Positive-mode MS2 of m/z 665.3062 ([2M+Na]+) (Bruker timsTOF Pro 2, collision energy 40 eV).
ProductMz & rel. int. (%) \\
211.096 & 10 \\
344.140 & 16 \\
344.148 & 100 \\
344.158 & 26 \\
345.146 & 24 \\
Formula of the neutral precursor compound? C18H19N5O. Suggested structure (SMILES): c1cc(C)ccc1NC(=O)Nc1ccn(CCc2ccncc2)n1.
